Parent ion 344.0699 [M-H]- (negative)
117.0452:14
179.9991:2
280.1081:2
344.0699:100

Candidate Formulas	C16H18ClF2NOS (+1.8 ppm), C16H15N3O4S (-3.3 ppm), C12H17ClN5O3P (+4.1 ppm); 46 CHNOPSFCl formulas within 5 ppm
Formula	C16H15N3O4S
Precursor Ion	C16H14N3O4S-
Fragments	117.0452 C7H5N2-
Groups	ester, aniline nitrogen, sulfonamide, benzene ring, pyridine
Smiles	CCOC(=O)c1ccc(NS(=O)(=O)c2c[nH]c3ncccc23)cc1
Instrument	Orbitrap ID-X
Collision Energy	NCE 20
